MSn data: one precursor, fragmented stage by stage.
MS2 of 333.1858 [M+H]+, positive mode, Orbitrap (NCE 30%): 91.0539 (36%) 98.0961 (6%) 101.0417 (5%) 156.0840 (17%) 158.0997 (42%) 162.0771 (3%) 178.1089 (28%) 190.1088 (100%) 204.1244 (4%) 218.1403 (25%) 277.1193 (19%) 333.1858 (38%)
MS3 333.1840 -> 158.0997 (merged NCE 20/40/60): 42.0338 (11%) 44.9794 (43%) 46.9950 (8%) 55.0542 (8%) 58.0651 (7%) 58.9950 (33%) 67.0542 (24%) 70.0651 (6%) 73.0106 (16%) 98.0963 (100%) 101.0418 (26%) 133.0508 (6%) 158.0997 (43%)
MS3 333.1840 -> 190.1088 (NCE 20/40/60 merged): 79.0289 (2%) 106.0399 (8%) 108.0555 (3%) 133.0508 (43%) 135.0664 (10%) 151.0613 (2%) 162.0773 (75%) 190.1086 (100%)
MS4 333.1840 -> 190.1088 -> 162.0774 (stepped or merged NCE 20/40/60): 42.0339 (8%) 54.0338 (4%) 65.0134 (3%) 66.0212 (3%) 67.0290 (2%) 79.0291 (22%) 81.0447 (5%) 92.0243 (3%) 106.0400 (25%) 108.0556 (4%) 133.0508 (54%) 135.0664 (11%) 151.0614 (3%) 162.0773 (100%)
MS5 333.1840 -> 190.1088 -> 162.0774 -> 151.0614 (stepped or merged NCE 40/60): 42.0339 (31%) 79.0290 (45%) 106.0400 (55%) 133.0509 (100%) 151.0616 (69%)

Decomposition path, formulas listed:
C16H25N6S+ -(C8H9N5)-> C8H16NS+
C16H25N6S+ -(C7H13NS)-> C9H12N5+ -(C2H4)-> C7H8N5+
Elemental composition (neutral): C16H24N6S. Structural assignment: Cn1cnc2c(N3CCCN(C4CCSCC4)CC3)ncnc21.
